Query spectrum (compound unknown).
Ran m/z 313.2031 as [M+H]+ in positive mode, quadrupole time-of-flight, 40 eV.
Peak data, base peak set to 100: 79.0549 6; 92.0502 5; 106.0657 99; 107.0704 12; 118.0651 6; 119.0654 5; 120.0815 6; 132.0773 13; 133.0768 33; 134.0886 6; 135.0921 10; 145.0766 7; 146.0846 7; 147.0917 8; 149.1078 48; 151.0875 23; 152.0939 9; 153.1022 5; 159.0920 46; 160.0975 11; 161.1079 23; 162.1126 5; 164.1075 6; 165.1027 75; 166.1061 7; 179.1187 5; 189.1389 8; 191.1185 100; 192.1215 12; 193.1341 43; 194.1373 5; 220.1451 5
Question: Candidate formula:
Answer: C18H24N4O
Question: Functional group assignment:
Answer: methoxy, tertiary amine, pyridine, piperidine, pyrimidine
Question: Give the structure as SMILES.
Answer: COCc1nccc(C2CCCN(Cc3ncccc3C)C2)n1
